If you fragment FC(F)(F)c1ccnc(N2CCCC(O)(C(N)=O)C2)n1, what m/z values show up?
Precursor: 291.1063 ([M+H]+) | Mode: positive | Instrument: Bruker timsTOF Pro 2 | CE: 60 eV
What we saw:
102.016 | 37 / 129.027 | 46 / 147.017 | 61 / 156.038 | 46 / 176.044 | 100
188.045 | 44 / 190.060 | 35 / 202.060 | 29
Ion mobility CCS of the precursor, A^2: 157.2
